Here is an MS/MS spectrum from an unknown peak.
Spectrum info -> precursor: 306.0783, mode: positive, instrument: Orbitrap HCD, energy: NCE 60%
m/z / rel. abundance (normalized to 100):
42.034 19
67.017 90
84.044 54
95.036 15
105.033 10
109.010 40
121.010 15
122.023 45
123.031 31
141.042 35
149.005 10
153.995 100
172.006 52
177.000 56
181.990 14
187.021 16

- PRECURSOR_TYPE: [M+H]+
- So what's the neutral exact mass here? 305.0722
- Annotated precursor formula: C15H16NO4S+
- Main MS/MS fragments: 172.006 C6H6NO3S+, 153.995 C6H4NO2S+, 122.023 C6H4NO2+
- Suggest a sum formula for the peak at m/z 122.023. C6H4NO2+
- Anyone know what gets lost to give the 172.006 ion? C9H10O
- Determine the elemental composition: C15H15NO4S
- Total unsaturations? 9
- Can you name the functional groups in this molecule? ester; benzene ring; pyridine
- Predicted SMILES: c1(=O)[nH]c(C)c(C(=O)OCC)c(O)c1Sc1ccccc1
